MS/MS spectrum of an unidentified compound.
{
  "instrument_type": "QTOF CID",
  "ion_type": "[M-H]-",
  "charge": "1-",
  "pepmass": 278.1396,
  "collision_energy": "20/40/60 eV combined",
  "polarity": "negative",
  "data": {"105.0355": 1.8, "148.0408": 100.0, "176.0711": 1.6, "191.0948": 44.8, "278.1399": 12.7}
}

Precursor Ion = C15H20NO4-
Formula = C15H21NO4
Groups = ester, amide, methoxy, benzene ring
Smiles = CCCC(=O)Nc1ccc(C)c(OC(C)C(=O)OC)c1
